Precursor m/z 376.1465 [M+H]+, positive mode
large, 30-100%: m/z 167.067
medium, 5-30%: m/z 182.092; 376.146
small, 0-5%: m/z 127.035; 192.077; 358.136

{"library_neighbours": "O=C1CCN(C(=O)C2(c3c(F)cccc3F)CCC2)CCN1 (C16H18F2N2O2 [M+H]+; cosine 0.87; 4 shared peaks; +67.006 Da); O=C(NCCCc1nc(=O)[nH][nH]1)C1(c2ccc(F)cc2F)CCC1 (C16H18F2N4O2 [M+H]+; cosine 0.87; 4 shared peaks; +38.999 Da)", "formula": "C19H19F2N3O3", "groups": "amide, benzene ring, pyrimidine, aryl fluoride", "smiles": "O=C(NCc1nc2c(c(=O)[nH]1)COCC2)C1(c2c(F)cccc2F)CCC1", "instrument": "Orbitrap ID-X", "collision_energy": "NCE 30%"}
